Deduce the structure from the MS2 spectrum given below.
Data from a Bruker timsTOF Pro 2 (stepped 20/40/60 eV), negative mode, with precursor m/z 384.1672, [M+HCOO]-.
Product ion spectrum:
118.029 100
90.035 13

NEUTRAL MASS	339.1695
PRECURSOR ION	C19H22N5O4-
FRAGMENTS	118.029 C7H4NO-; 90.035 C6H4N-
FORMULA	C18H21N5O2
RDBE	11
GROUPS	nitrile; urea; benzene ring; pyrazole
SMILES	CCc1nn(C)cc1CNC(=O)N1CC(Oc2ccc(C#N)cc2)C1
